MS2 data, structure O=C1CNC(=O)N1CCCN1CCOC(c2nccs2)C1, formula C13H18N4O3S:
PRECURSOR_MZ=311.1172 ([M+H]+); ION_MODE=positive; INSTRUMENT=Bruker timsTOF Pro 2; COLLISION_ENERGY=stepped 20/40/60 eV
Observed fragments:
{"mz": [84.0445,85.0398,113.0348,113.0713,141.0663,212.1031,311.1179],
 "int": [26,183,276,164,906,312,1000]}
